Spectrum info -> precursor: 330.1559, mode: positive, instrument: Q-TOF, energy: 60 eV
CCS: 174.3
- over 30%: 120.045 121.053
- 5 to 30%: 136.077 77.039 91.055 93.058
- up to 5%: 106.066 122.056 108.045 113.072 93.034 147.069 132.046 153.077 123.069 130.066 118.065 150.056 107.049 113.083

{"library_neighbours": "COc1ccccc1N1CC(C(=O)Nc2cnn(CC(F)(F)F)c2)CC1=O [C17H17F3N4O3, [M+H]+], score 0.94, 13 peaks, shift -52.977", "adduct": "[M+H]+", "neutral_mass": "329.1488", "formula": "C16H19N5O3", "fragments": "136.077 C8H10NO+, 121.053 C5H5N4+, 120.045 C7H6NO+", "smiles": "COc1ccccc1N1CC(C(=O)Nc2nnn(C)c2C)CC1=O"}
